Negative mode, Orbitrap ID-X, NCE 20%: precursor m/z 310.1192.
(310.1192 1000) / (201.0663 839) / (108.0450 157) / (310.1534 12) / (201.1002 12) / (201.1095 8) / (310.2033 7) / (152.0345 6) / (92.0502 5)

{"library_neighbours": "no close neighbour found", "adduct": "[M-H]-", "formula": "C17H17N3O3", "fragments": "201.0663 C11H9N2O2-; 108.0450 C6H6NO-", "smiles": "N(C(=O)c1cccc(=O)n1C)c1ccc(C(=O)NC2CC2)cc1", "name": "N-[4-(cyclopropylcarbamoyl)phenyl]-1-methyl-6-oxo-1,6-dihydropyridine-2-carboxamide"}
